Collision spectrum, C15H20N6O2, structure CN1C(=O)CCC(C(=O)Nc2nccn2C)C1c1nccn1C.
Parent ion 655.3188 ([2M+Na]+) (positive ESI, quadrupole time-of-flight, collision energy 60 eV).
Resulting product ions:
Intense (above 30% of base peak): m/z 216.075 [C9H11N3NaO2+]; 242.091 [C11H13N3NaO2+]; 339.155 [C15H20N6NaO2+]
Moderate (5-30%): m/z 120.054 [C4H7N3Na+]; 146.064; 146.070 [C6H9N3Na+]; 185.072; 216.111 [C10H15N3NaO+]; 243.099 [C11H11N6O+]
Faint (below 5%): m/z 124.086 [C6H10N3+]; 140.096
